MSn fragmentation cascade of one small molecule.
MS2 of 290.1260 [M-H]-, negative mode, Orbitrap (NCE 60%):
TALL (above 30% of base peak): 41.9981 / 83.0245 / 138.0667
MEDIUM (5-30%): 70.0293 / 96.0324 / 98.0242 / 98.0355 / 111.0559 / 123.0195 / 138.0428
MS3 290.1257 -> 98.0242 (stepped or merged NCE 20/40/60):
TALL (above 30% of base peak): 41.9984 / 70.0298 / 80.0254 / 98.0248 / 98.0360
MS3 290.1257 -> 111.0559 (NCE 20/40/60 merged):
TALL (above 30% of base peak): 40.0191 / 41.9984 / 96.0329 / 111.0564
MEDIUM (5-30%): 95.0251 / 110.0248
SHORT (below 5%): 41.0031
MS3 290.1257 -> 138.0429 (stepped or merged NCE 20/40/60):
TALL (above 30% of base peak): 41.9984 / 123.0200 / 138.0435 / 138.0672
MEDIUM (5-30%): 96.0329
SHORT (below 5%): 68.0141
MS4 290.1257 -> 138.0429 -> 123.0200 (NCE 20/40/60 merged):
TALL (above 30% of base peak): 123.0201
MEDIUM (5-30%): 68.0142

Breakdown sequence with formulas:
C13H16N5O3- -(C8H9N3O2)-> C5H7N2O-
Q: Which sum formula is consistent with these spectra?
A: C13H17N5O3
Q: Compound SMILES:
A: C1CCn2c(nn(CC(=O)Nc3c(C)noc3C)c2=O)C1
